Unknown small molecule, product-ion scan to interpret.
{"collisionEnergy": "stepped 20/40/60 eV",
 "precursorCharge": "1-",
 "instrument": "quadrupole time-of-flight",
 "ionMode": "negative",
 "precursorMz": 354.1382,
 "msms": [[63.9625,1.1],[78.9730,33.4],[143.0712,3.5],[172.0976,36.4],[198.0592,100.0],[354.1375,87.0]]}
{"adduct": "[M-H]-", "formula": "C17H25NO5S", "smiles": "Cc1ccc(CS(=O)(=O)NCC(C(=O)O)C2CCOCC2)cc1C"}
